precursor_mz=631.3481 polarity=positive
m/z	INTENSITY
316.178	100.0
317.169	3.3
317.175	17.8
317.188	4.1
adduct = [2M+H]+
neutral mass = 315.1695
formula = C16H21N5O2
fragments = 316.178 C16H22N5O2+
instrument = Bruker timsTOF Pro 2
collision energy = 20 eV
ccs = 259.7
